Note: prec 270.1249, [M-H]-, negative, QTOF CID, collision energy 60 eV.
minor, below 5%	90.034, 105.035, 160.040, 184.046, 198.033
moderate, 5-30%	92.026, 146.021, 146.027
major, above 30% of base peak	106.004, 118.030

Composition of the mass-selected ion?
C15H16N3O2-
Neutral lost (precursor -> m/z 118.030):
C8H12N2O
Molecular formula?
C15H17N3O2
Write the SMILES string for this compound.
COc1ccc(-c2nc(C#N)c(NCC(C)C)o2)cc1
